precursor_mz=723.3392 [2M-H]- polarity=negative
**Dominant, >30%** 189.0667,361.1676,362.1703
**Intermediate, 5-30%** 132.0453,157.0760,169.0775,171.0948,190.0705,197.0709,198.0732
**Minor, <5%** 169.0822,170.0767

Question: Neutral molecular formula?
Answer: C21H22N4O2
Question: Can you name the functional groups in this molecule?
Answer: amide, benzene ring, imidazole
Question: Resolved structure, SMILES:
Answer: c1ccc(C(=O)NC)c(C)c1NC(=O)Cn1c(C2CC2)nc2ccccc21
Question: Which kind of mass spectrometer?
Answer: Bruker timsTOF Pro 2
Question: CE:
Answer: 60 eV
Question: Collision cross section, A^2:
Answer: 261.4
